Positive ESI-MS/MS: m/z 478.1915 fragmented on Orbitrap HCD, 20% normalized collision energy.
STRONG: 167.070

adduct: [M+NH4]+
neutral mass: 460.1581
formula: C20H28O12
class: Carbohydrates and carbohydrate conjugates
groups: ketone, alcohol, methoxy, glycoside, benzene ring
name: Neolloydosin
smiles: C1(O)C(OCC2OC(Oc3ccc(C(C)=O)cc3OC)C(O)C(O)C2O)OCC(O)C1O
